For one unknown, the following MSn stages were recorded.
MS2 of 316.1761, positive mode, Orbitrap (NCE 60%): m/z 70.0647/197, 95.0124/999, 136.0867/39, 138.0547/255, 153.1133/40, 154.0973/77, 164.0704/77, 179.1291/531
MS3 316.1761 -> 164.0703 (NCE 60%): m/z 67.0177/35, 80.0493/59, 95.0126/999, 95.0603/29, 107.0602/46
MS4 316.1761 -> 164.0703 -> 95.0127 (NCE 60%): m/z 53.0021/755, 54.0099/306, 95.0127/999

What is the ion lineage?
C16H22N5O2+ -(C7H12N4)-> C9H10NO2+ -(C4H7N)-> C5H3O2+
Q: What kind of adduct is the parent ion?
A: [M+H]+
Q: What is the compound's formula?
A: C16H21N5O2
Q: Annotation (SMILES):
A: Cc1cc(N(C)C)nc(N2CCN(C(=O)c3ccco3)CC2)n1
